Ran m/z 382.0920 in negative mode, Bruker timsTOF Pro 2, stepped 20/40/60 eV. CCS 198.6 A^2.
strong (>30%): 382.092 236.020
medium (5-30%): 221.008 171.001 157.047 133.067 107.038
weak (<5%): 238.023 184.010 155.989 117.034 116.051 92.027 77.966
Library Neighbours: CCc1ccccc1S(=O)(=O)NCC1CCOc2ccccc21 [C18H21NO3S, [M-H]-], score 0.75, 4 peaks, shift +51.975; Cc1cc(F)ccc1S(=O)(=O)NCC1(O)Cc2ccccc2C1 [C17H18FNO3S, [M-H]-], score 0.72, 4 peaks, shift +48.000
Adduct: [M-H]-
Formula: C18H19F2NO4S
Fragments: 236.020 C8H8F2NO3S-, 221.008 C8H7F2O3S-, 157.047 C8H7F2O-, 92.027 C6H4O-
Groups: sulfonamide; benzene ring
Smiles: O=S(=O)(NCC1CCOc2ccccc21)c1ccc(OCC(F)F)cc1
